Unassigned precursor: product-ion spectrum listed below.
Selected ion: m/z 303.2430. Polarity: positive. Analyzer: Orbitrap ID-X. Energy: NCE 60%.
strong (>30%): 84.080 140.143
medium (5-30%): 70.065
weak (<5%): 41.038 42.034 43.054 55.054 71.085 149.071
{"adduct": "[M+H]+", "formula": "C19H30N2O", "smiles": "Cc1cc(C)c(NC(=O)C2CCCN2CCC(C)C)c(C)c1", "name": "1-isopentyl-N-mesityl-2-pyrrolidinecarboxamide"}
